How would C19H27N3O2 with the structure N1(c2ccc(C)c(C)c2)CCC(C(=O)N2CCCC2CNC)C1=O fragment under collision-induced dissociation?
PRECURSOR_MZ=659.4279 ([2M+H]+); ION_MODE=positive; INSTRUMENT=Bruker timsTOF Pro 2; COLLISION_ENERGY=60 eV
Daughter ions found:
**+++, over 30%** 84.0816 115.1237 216.1025 299.1763
**++, 5 to 30%** 312.2078 330.2172
**+, up to 5%** 152.1095 185.1644 209.1276
Collision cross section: 260.4
